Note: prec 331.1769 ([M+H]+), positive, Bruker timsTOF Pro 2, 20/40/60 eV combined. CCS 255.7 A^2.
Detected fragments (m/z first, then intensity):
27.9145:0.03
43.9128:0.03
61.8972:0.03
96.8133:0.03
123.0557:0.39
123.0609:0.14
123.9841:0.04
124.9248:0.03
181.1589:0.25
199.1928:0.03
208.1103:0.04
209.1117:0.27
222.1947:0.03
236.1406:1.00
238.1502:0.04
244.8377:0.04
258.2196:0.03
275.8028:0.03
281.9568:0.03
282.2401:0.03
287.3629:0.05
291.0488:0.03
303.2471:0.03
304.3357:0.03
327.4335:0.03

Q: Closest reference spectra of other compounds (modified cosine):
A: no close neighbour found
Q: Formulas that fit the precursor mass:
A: C17H22N4O3 (+1.3 ppm), C13H26F3N2O2P (+3.7 ppm), C17H27FO3S (+9.5 ppm); 39 CHNOPSFCl formulas within 10 ppm
Q: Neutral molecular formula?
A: C17H22N4O3
Q: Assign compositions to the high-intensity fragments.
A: 209.1117 C10H15N3O2+, 123.0557 C6H7N2O+
Q: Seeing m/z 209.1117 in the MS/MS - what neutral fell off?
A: C7H8NO
Q: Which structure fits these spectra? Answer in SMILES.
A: CCn1cc(C(=O)N2CC(OC)CC2COc2cccnc2)cn1
